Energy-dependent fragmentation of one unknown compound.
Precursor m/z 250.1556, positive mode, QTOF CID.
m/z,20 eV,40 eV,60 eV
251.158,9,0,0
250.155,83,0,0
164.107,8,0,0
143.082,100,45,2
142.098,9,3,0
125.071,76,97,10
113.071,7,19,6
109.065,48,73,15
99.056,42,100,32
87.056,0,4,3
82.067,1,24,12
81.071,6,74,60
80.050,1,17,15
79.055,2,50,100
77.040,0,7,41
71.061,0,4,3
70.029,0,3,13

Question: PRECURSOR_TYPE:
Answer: [M+H]+
Question: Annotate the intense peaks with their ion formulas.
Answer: 125.071 C6H9N2O+, 113.071 C5H9N2O+, 109.065 C7H9O+, 99.056 C4H7N2O+, 82.067 C5H8N+, 81.071 C6H9+, 80.050 C5H6N+, 79.055 C6H7+
Question: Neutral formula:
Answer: C13H19N3O2
Question: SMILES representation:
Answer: O=C(C1C2CCCC21)N1CC(N2CCNC2=O)C1
